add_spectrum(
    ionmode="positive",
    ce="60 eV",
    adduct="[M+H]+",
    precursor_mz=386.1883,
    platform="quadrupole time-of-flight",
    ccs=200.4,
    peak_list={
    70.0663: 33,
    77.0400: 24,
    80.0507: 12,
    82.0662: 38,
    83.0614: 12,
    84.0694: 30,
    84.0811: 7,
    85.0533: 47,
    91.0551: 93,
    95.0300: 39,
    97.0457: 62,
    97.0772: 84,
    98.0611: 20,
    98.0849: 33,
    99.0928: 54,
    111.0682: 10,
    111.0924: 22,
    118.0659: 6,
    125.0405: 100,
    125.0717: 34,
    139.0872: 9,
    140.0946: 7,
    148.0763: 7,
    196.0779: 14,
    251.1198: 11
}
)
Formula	C21H24FN3O3
Smiles	O=C(CN1CCN(C(=O)COc2ccccc2F)CC1)NCc1ccccc1
